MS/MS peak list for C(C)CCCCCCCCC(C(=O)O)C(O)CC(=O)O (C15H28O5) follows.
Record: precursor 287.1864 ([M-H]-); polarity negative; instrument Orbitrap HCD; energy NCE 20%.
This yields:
43.019:52, 87.009:104, 183.175:104, 199.170:97, 225.185:1000, 287.185:314
